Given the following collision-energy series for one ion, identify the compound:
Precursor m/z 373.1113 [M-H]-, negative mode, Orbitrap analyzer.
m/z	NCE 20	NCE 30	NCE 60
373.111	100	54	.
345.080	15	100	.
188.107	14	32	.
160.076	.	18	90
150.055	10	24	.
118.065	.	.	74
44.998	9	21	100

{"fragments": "345.080 C18H15ClFN2O2-; 188.107 C12H14NO-", "formula": "C20H20ClFN2O2", "smiles": "CC(=O)Nc1ccc(C2(C(=O)NCc3ccc(F)c(Cl)c3)CCC2)cc1", "name": "N-[(3-CHLORO-4-FLUOROPHENYL)METHYL]-1-(4-ACETAMIDOPHENYL)CYCLOBUTANE-1-CARBOXAMIDE"}
